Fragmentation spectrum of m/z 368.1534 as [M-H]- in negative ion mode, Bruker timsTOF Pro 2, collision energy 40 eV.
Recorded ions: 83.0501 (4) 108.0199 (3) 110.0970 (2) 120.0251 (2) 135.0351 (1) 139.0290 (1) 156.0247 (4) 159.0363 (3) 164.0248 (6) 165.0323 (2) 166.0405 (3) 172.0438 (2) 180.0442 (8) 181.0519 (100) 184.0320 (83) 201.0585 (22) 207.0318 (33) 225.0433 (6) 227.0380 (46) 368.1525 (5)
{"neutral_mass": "369.1601", "precursor_ion": "C19H19FN5O2-", "fragments": "227.0380 C11H4FN4O-; 184.0320 C10H3FN3-; 181.0519 C10H5N4-", "formula": "C19H20FN5O2", "rdbe": "12", "groups": "nitrile; urea; benzene ring; morpholine; pyrazole; aryl fluoride", "smiles": "C1N(C(=O)Nc2ccn(-c3ccc(C#N)cc3F)n2)CCOC1(C)C1CC1", "name": "N-[1-(4-cyano-2-fluorophenyl)-1H-pyrazol-3-yl]-2-cyclopropyl-2-methylmorpholine-4-carboxamide"}
